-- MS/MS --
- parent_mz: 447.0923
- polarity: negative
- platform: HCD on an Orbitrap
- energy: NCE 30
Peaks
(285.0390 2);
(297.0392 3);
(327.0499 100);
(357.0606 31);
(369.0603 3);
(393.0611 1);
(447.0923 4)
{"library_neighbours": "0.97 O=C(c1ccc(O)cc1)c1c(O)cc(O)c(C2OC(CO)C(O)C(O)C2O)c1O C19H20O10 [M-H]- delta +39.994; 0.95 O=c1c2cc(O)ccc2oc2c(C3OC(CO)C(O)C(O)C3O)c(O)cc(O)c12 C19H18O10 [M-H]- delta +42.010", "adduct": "[M-H]-", "neutral_mass": "448.1006", "formula": "C21H20O11", "precursor_ion": "C21H19O11-", "fragments": "357.0606 C18H13O8-, 327.0499 C17H11O7-, 297.0392 C16H9O6-", "np_class": "Shikimates and Phenylpropanoids; Flavonoids; Flavones", "groups": "phenol; alcohol; benzene ring", "name": "Orientin", "smiles": "O=c1cc(-c2ccc(O)c(O)c2)oc2c(C3OC(CO)C(O)C(O)C3O)c(O)cc(O)c12"}
